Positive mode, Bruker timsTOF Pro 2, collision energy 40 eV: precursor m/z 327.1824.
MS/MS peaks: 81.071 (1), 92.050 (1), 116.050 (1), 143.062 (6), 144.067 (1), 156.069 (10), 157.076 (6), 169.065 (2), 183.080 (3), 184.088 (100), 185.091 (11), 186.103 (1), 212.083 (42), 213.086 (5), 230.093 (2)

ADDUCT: [M+H]+
PRECURSOR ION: C18H23N4O2+
FORMULA: C18H22N4O2
GROUPS: amide; alcohol; aniline nitrogen; benzene ring
SMILES: Cc1ccc(Nc2cccc(C(=O)NCC(O)C3CCC3)c2)nn1
